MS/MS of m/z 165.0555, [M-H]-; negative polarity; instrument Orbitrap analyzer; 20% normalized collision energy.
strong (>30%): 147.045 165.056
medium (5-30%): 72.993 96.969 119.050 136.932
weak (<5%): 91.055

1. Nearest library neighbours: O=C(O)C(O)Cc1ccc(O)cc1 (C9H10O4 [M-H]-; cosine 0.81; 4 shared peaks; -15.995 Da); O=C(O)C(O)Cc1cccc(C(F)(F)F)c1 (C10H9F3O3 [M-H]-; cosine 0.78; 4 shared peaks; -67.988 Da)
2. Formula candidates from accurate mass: C7H12F2S (0.0 ppm), C9H10O3 (-1.3 ppm), C4H11ClN4O (+3.8 ppm)
3. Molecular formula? C9H10O3
4. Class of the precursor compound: Phenylpropanoids and polyketides > Phenylpropanoic acids
5. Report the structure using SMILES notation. O=C(O)C(O)Cc1ccccc1
6. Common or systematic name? DL-3-Phenyllactic acid
7. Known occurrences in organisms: Grosmannia huntii, Grosmannia crassivaginata
